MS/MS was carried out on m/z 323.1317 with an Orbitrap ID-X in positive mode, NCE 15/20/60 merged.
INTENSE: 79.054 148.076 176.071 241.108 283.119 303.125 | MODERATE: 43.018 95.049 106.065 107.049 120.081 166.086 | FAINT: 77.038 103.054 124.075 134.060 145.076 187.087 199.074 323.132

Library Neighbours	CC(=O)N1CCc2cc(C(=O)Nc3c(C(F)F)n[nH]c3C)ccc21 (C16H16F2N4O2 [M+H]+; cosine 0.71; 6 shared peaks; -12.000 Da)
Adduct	[M+H]+
Candidate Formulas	C7H18ClF3N8O (0.0 ppm), C16H20FN2O2P (-0.7 ppm), C15H16F2N4O2 (+0.9 ppm), C10H17ClF2N8 (+3.6 ppm); 25 CHNOPSFCl formulas within 5 ppm
Formula	C15H16F2N4O2
Rdbe	9
Smiles	CC(=O)Nc1cc(C(=O)Nc2cnn(C)c2C(F)F)ccc1C
